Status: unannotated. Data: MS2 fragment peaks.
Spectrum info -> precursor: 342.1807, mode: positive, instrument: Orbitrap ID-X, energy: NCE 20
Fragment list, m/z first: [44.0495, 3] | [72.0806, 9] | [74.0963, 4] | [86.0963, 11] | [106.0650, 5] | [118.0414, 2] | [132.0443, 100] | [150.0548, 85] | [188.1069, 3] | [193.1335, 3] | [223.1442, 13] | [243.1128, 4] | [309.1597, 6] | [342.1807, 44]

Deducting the [M+H]+ adduct from the precursor gives 342.1807 - 1.0073 = 341.1734 Da.
Of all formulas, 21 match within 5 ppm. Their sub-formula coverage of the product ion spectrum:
C13H24N7O2P +1.5 ppm, 98%
C19H23N3O3 -1.5 ppm, 100%
C12H20FN9O2 +3.0 ppm, 98%
C12H23N9OS -3.5 ppm, 66%
C16H24FN3O4 -4.9 ppm, 96%
Formula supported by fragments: C19H23N3O3, -1.5 ppm, RDBE 10.
My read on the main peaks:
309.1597 C19H21N2O2+, loss of H3NO
223.1442 C12H19N2O2+, loss of C7H5NO
150.0548 C8H8NO2+, loss of C11H16N2O
132.0443 C8H6NO+, loss of C11H18N2O2
106.0650 C7H8N+, loss of C12H16N2O3
86.0963 C5H12N+, loss of C14H12N2O3
72.0806 C4H10N+, loss of C15H14N2O3
Which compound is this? Nexturastat A, C19H23N3O3, SMILES CCCCN(Cc1ccc(C(=O)NO)cc1)C(=O)Nc1ccccc1.
